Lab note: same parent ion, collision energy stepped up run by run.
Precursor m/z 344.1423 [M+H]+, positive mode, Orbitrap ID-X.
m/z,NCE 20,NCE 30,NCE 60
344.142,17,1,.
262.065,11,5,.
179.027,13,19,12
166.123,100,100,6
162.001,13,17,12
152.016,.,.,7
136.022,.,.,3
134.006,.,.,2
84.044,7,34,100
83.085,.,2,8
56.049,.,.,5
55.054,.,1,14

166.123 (C10H16NO+) dominates at low energy and 84.044 (C4H6NO+) at high energy.
Peak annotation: 262.065 C12H12N3O2S+, 179.027 C8H7N2OS+, 166.123 C10H16NO+, 162.001 C8H4NOS+, 84.044 C4H6NO+, 55.054 C4H7+. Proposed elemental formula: C18H21N3O2S. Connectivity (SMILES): O=C(NC1CC(=O)N(C2CCCCC2)C1)c1cnc2ccsc2c1.
